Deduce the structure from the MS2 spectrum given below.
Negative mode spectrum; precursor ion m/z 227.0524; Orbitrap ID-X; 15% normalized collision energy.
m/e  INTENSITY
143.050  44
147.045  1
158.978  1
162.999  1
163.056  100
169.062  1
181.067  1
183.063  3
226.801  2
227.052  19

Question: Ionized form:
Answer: [M-H]-
Question: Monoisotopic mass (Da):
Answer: 228.0598
Question: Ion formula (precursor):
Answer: C11H9F2O3-
Question: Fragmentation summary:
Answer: 183.063 C10H9F2O-; 163.056 C10H8FO-; 143.050 C10H7O-
Question: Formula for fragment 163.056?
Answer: C10H8FO-
Question: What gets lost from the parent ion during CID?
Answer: CO2 (carbon dioxide) to 183.063
Question: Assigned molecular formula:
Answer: C11H10F2O3
Question: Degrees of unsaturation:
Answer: 6
Question: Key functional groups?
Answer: carboxylic acid, benzene ring
Question: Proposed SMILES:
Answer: O=C(O)C1Cc2ccccc2OC1C(F)F
